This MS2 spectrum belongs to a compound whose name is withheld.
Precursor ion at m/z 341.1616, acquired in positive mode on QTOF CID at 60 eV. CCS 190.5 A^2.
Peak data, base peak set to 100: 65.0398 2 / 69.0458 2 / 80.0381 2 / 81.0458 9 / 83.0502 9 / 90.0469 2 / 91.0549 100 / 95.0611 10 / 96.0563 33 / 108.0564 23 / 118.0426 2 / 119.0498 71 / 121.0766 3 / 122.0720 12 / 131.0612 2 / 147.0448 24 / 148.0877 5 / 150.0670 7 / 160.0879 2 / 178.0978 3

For [M+H]+ the neutral molecule weighs 341.1616 - 1.0073 = 340.1543.
Candidates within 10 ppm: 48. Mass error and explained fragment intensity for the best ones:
C11H20N10OS +0.3 ppm, 100%
C15H21FN4O4 -1.1 ppm, 100%
C18H20N4O3 +2.3 ppm, 100%
Candidate C18H20N4O3 preferred (+2.3 ppm, RDBE 11); candidates such as C11H20N10OS achieve the same coverage only with more heteroatom kinds.
Working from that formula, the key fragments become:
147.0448 C9H7O2+, loss of C9H14N4O
122.0720 C6H8N3+, loss of C12H13NO3
119.0498 C8H7O+, loss of C10H14N4O2
108.0564 C5H6N3+, loss of C13H15NO3
96.0563 C4H6N3+, loss of C14H15NO3
95.0611 C5H7N2+, loss of C13H14N2O3
91.0549 C7H7+, loss of C11H14N4O3; benzyl/tropylium
Here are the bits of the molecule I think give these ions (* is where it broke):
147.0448 *C(=O)c1ccc2c(c1)COC2
122.0720 *CC(*)Nc1ccncn1
119.0498 *c1ccc2c(c1)COC2
108.0564 *C(*)Nc1ccncn1
The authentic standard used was N-[(3S,4S)-3-[(pyrimidin-4-yl)amino]oxan-4-yl]-1,3-dihydro-2-benzofuran-5-carboxamide, C18H20N4O3, SMILES O=C(NC1CCOCC1Nc1ccncn1)c1ccc2c(c1)COC2.
